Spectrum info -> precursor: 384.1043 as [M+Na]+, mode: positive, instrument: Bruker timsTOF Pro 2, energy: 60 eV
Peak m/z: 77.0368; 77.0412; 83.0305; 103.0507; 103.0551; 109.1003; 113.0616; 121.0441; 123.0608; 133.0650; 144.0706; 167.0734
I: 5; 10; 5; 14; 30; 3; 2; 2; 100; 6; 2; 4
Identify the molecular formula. C19H20FNO3S
Identify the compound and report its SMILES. Cc1ccc(CS(=O)(=O)N2CCC3(C2)OCc2ccccc23)c(F)c1
